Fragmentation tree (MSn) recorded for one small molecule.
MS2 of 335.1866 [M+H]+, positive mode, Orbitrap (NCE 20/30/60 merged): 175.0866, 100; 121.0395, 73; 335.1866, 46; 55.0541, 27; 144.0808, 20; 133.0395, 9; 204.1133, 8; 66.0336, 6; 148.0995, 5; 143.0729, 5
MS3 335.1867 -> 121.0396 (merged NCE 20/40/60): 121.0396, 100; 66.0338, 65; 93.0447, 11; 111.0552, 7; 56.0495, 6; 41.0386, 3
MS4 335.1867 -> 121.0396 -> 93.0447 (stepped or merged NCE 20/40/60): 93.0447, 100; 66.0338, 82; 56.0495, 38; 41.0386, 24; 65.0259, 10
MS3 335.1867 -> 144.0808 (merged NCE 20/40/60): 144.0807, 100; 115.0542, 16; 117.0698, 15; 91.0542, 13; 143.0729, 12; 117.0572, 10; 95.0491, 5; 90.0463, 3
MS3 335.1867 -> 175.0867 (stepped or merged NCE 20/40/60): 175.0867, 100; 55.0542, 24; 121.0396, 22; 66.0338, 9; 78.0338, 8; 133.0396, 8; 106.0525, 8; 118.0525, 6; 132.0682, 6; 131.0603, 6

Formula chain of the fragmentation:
C20H23N4O+ -(C14H18N2)-> C6H5N2O+ -(CO)-> C5H5N2+
C20H23N4O+ -(C10H13N3O)-> C10H10N+
C20H23N4O+ -(C10H12N2)-> C10H11N2O+
FORMULA	C20H22N4O
SMILES	C(Cc1c[nH]c2ccccc12)NC(=O)c1ccc(NCC2CC2)nc1
